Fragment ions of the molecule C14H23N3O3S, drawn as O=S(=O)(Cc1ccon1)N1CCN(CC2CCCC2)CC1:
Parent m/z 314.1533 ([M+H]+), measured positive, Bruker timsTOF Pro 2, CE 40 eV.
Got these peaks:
up to 5%	83.086 [C6H11+] / 167.155 [C10H19N2+]
5 to 30%	169.171 [C10H21N2+] / 87.092 [C4H11N2+] / 85.076 [C4H9N2+] / 126.129 [C8H16N+] / 70.065 [C4H8N+]
over 30%	99.092 [C5H11N2+]
